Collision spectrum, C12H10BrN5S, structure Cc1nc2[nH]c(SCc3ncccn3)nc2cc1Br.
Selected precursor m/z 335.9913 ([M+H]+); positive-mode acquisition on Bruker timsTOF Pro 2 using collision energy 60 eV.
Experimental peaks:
{105.046, 100} {106.053, 84} {125.017, 92} [C5H5N2S+] {133.064, 70} [C7H7N3+] {164.028, 72} [C7H6N3S+] {223.983, 46} {224.093, 45} {242.947, 75} [C7H6BrN3S+]
CCS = 165.1
